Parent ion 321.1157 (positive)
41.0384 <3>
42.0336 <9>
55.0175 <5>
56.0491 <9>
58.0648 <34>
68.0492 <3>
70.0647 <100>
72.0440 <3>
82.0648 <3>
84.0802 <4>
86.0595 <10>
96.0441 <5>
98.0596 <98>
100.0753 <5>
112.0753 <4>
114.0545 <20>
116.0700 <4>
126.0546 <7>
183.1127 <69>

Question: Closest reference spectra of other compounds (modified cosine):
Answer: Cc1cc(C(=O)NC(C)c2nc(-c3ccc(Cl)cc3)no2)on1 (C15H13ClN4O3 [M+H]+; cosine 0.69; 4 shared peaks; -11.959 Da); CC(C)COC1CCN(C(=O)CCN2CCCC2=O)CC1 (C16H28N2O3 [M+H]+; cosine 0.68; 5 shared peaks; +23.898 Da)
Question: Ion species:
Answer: [M+H-H2O]+
Question: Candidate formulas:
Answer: C13H18F4N4S (+0.5 ppm), C19H19N2O2P (+1.7 ppm), C11H20F5N2O2P (+2.2 ppm), C18H15FN4O2 (+3.2 ppm), C18H23FOS2 (+4.6 ppm); 36 CHNOPSFCl formulas within 5 ppm
Question: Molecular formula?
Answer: C18H15FN4O2
Question: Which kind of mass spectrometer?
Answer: Orbitrap ID-X
Question: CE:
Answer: 60% (normalized)
